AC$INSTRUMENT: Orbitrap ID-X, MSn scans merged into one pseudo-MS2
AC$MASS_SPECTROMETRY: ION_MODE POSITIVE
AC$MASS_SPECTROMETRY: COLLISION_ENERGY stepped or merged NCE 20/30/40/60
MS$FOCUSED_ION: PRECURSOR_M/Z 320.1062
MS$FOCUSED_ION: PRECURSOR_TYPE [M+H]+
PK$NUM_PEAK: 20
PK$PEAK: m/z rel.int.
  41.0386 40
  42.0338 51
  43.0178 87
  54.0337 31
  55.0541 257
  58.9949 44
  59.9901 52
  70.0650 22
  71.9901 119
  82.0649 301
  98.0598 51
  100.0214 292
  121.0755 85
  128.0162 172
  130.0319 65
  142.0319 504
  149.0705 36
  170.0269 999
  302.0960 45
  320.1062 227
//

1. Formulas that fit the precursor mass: C15H17N3O3S (-0.4 ppm), C15H14F5NO (-2.0 ppm), C15H15ClFN5 (-3.4 ppm), C10H12F3N7O2 (-4.8 ppm), C16H18NO4P (+4.9 ppm); 30 CHNOPSFCl formulas within 5 ppm
2. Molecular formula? C15H17N3O3S
3. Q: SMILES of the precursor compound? CC(=O)Nc1ccc(NC(=O)CSc2nc(C)c(C)o2)cc1
